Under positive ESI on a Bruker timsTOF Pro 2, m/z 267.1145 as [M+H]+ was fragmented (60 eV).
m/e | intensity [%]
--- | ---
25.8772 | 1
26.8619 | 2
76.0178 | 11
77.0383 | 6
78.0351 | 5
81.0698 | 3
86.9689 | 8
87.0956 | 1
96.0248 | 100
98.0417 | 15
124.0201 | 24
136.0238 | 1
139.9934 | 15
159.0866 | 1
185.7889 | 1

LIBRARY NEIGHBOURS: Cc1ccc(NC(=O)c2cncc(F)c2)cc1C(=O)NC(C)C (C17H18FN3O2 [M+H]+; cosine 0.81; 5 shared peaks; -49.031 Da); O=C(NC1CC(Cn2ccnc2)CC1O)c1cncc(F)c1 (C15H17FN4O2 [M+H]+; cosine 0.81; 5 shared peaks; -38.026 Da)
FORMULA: C13H15FN2O3
SMILES: C1CCCCC1(NC(=O)c1ccncc1F)C(=O)O
